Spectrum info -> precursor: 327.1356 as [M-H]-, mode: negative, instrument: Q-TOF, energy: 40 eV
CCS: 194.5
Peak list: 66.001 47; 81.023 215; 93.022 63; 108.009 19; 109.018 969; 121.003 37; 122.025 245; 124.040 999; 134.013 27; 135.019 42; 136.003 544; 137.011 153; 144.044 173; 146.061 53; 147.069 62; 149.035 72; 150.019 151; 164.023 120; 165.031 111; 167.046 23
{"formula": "C18H20N2O4", "groups": "amide, methoxy, benzene ring, pyridine", "smiles": "CCOc1ccc(C2CC2NC(=O)c2c[nH]c(=O)cc2OC)cc1", "name": "N-[(1R,2S)-2-(4-ethoxyphenyl)cyclopropyl]-4-methoxy-6-oxo-1,6-dihydropyridine-3-carboxamide"}
